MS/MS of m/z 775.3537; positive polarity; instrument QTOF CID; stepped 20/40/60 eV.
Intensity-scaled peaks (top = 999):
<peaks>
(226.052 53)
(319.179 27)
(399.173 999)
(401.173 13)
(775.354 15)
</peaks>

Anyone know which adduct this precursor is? [2M+Na]+
Formula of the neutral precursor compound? C20H28N2O3S
Which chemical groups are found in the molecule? sulfone; urea; benzene ring
Translate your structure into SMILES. c1(C)cccc(C2=CCN(C(=O)NC3CCC(S(C)(=O)=O)CC3)CC2)c1
Name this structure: N-(4-methanesulfonylcyclohexyl)-4-(3-methylphenyl)-1,2,3,6-tetrahydropyridine-1-carboxamide
